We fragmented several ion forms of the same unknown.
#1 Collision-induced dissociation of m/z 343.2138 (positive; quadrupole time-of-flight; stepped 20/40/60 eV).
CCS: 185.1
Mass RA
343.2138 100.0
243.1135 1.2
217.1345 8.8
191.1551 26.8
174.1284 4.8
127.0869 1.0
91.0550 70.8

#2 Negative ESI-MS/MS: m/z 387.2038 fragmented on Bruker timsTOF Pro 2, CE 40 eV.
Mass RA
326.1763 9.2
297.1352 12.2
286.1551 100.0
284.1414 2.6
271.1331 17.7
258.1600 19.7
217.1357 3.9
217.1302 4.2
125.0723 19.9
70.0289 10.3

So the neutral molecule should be 342.2065 from 343.2138 as [M+H]+, 342.2056 from 387.2038 as [M+HCOO]-.
Q: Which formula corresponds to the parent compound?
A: C19H26N4O2
Q: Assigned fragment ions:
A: from the [M+H]+ precursor, 217.1345 C13H17N2O+; 191.1551 C12H19N2+; 174.1284 C12H16N+; 91.0550 C7H7+
Q: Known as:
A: 1-(1-benzyl-4-methylpyrrolidin-3-yl)-3-(3-ethyl-5-methyl-1,2-oxazol-4-yl)urea
Q: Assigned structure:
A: CC1CN(Cc2ccccc2)CC1NC(=O)Nc1c(CC)noc1C
